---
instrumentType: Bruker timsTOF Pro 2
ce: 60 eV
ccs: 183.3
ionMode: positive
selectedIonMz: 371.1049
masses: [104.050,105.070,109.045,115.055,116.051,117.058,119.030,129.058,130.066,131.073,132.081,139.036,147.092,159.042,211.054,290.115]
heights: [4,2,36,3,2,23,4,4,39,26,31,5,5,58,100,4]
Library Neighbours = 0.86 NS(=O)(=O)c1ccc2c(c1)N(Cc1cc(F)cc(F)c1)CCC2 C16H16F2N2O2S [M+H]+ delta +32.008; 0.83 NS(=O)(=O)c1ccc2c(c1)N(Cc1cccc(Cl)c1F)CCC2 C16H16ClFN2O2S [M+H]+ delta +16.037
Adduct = [M+H]+
Candidate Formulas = C12H12F6N6O (-0.1 ppm), C15H22F3O3PS (-0.8 ppm), C13H20ClF5O4 (+1.6 ppm), C17H17F3N2O2S (+3.6 ppm); 143 CHNOPSFCl formulas within 10 ppm
Formula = C17H17F3N2O2S
Fragments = 159.042 C8H6F3+, 132.081 C9H10N+, 131.073 C9H9N+, 130.066 C9H8N+, 109.045 C7H6F+
Smiles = NS(=O)(=O)c1ccc2c(c1)N(Cc1ccc(C(F)(F)F)cc1)CCC2
Name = 1-{[4-(trifluoromethyl)phenyl]methyl}-1,2,3,4-tetrahydroquinoline-7-sulfonamide
